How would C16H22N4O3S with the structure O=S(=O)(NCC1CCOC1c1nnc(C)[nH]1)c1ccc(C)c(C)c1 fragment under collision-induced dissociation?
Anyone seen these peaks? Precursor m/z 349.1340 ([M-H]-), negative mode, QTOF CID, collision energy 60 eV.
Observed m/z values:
* mz[63.962] = 2 O2S-
* mz[77.966] = 3 NO2S-
* mz[78.973] = 30 HNO2S-
* mz[79.980] = 48 H2NO2S-
* mz[120.082] = 100
* mz[121.067] = 5
* mz[122.073] = 26 C6H8N3-
* mz[134.072] = 5 C7H8N3-
* mz[184.043] = 62 C8H10NO2S-
* mz[214.073] = 3
Collision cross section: 182.9
